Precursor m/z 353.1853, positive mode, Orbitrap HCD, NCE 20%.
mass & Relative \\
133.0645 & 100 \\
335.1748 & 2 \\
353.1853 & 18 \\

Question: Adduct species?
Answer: [M+H]+
Question: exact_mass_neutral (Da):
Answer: 352.1787
Question: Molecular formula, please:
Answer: C21H24N2O3
Question: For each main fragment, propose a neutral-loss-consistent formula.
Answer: 133.0645 C9H9O+
Question: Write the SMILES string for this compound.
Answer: COc1ccc(N2CC(CNC(=O)c3ccc(C)c(C)c3)CC2=O)cc1
